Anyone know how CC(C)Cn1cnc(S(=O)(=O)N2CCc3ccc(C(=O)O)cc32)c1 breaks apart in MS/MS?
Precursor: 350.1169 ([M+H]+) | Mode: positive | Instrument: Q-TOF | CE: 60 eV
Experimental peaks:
dominant (> 30 %): m/z 118.066 [C8H8N+]; 144.045 [C9H6NO+]; 162.056 [C9H8NO2+]; 163.063 [C9H9NO2+]
intermediate (5–30 %): m/z 91.055 [C7H7+]; 116.050 [C8H6N+]; 117.057 [C8H7N+]
minor (≤ 5 %): m/z 157.076
